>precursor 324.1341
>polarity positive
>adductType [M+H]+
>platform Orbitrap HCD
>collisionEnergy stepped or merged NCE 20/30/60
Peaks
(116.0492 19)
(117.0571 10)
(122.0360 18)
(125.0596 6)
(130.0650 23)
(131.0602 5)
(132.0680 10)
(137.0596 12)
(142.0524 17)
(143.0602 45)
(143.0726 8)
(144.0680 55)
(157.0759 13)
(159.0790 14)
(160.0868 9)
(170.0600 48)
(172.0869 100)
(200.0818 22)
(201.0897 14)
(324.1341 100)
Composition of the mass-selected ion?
C18H18N3O3+
Identify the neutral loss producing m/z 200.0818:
C7H8O2
Provide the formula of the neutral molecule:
C18H17N3O3
In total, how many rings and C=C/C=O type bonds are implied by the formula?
12
Functional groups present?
amide, methoxy, benzene ring, indole
Resolved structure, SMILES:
COc1ccccc1OCC(=O)NN=Cc1c[nH]c2ccccc12
